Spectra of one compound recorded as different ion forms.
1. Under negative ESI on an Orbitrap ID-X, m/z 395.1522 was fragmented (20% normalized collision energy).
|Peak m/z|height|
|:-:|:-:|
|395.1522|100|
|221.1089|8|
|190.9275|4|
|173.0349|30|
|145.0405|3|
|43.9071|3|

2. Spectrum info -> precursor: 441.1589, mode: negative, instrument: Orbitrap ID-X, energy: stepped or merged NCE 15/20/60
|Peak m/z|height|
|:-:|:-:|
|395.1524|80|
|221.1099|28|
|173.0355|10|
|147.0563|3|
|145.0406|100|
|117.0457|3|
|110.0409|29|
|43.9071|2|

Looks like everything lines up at 396.1595 from 395.1522 as [M-H]-, 396.1607 from 441.1589 as [M+HCOO]- neutral.
Formula	C21H21FN4O3
Fragments	from the [M-H]- precursor, 173.0349 C9H5N2O2-
Smiles	C(=O)(Cn1c(=O)[nH]c2ccccc21)N1CCC(C(=O)Nc2cccc(F)c2)CC1
